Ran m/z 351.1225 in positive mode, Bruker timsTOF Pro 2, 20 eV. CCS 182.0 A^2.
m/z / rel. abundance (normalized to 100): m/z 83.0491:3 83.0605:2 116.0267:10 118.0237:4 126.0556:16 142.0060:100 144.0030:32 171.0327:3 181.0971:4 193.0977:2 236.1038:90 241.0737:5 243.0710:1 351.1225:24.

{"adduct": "[M+H]+", "neutral_mass": "350.1146", "precursor_ion": "C16H20ClN4O3+", "fragments": "241.0737 C11H14ClN2O2+; 236.1038 C11H14N3O3+; 181.0971 C9H13N2O2+; 171.0327 C7H8ClN2O+; 142.0060 C6H5ClNO+; 126.0556 C6H8NO2+; 116.0267 C5H7ClN+", "formula": "C16H19ClN4O3", "rdbe": "9", "groups": "amide, aryl chloride", "smiles": "Cn1cc(Cl)cc1C(=O)NCC1CCOC1c1nc(C2CC2)no1"}
